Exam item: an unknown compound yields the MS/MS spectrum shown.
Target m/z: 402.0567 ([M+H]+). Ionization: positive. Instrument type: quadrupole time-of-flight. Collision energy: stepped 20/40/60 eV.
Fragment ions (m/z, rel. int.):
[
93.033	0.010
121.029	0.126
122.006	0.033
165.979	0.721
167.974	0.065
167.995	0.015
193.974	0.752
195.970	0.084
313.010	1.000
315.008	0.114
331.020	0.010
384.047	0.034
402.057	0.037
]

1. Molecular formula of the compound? C18H15N3O4S2
2. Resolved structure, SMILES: O=C(O)CCNC(=O)c1ccc(NC(=O)c2cnc(-c3ccsc3)s2)cc1
